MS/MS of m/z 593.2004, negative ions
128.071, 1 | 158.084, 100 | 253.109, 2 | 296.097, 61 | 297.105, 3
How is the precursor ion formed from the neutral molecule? [2M-H]-
Monoisotopic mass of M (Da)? 297.1035
Which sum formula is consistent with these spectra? C14H19NO4S
Assign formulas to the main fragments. 296.097 C14H18NO4S-, 158.084 C7H12NO3-
What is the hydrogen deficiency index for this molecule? 6
Translate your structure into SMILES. Cc1ccc(CC(=O)N(CC(=O)O)C2CCOCC2)s1
MS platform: Bruker timsTOF Pro 2
Collision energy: stepped 20/40/60 eV
Collision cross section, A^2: 240.9
